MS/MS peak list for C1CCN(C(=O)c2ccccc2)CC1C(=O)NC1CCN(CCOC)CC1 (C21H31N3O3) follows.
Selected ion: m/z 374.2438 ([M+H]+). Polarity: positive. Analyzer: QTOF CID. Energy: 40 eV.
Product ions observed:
x=77.0388; y=8; label=C6H5+
x=84.0808; y=6; label=C5H10N+
x=88.0761; y=9; label=C4H10NO+
x=105.0342; y=82; label=C7H5O+
x=110.0972; y=10; label=C7H12N+
x=140.1080; y=5; label=C8H14NO+
x=142.1234; y=100; label=C8H16NO+
x=188.1075; y=15; label=C12H14NO+
x=215.1183; y=18; label=C13H15N2O+
x=216.1021; y=10; label=C13H14NO2+
x=342.2171; y=7; label=C20H28N3O2+
x=374.2443; y=21; label=C21H32N3O3+
